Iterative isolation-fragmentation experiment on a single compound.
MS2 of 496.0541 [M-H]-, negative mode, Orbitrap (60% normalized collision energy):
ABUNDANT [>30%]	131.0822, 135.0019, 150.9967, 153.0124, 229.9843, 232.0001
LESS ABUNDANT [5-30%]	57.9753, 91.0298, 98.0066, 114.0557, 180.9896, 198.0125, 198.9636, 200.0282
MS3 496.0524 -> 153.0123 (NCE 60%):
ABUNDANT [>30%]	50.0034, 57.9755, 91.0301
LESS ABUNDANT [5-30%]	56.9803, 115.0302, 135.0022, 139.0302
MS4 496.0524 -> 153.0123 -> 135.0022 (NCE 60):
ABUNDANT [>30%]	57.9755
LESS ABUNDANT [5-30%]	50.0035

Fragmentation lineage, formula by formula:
C17H18N7O5S3- -(C11H13N5O4S2)-> C6H5N2OS- -(H2O)-> C6H3N2S-
- Which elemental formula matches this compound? C17H19N7O5S3
- What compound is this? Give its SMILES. C(CCN=C(N)N)C(NC(=O)c1sccc1NS(=O)(=O)c1cccc2nsnc12)C(=O)O
